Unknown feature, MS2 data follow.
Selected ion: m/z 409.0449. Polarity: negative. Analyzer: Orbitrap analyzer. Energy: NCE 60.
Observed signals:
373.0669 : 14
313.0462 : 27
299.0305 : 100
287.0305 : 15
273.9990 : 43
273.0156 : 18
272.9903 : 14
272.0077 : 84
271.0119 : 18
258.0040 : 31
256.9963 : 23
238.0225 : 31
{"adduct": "[M+Cl]-", "formula": "C15H14ClF3N4O2", "smiles": "Cc1[nH]c2c(N3CCOC(CO)C3)c(C#N)c(C(F)(F)F)nc2c1Cl"}
